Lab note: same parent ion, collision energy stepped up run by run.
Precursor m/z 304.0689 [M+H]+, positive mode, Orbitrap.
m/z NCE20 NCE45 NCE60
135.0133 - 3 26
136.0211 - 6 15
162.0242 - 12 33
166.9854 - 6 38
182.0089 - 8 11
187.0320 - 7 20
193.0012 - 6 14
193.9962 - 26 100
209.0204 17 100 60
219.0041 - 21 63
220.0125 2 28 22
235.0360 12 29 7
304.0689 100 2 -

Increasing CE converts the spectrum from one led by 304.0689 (C13H14N5S2+) to one led by 193.9962 (C8H6N2S2+).
1. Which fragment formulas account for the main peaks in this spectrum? 235.0360 C11H11N2S2+, 220.0125 C10H8N2S2+, 219.0041 C10H7N2S2+, 209.0204 C9H9N2S2+, 193.9962 C8H6N2S2+, 193.0012 C9H7NS2+, 187.0320 C10H7N2S+, 182.0089 C8H8NS2+
2. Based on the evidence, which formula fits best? C13H13N5S2
3. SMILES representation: s1c(N2CC(n3nccn3)C2)nc2c(SC)cccc12
4. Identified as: 4-(methylsulfanyl)-2-[3-(2H-1,2,3-triazol-2-yl)azetidin-1-yl]-1,3-benzothiazole
